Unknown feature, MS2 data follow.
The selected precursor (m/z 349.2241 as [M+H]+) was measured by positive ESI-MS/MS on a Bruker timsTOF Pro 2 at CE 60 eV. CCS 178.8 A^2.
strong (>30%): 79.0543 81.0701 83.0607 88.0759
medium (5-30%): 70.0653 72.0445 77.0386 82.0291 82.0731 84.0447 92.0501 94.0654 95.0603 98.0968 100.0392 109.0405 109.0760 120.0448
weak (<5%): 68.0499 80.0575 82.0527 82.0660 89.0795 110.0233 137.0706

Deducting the [M+H]+ adduct from the precursor gives 349.2241 - 1.0073 = 348.2168 Da.
Mass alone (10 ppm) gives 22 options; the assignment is C18H28N4O3, error +2.0 ppm, RDBE 7.
Observed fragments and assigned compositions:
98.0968 C6H12N+, loss of C12H17N3O3
88.0759 C4H10NO+, loss of C14H19N3O2
83.0607 C4H7N2+, loss of C14H22N2O3
81.0701 C6H9+, loss of C12H20N4O3
79.0543 C6H7+, loss of C12H22N4O3
77.0386 C6H5+, loss of C12H24N4O3
70.0653 C4H8N+, loss of C14H21N3O3
What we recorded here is 3-(3-cyclopropyl-1,2,4-oxadiazol-5-yl)-N-{[1-(morpholin-4-yl)cyclopentyl]methyl}propanamide, with formula C18H28N4O3 and SMILES O=C(CCc1nc(C2CC2)no1)NCC1(N2CCOCC2)CCCC1.
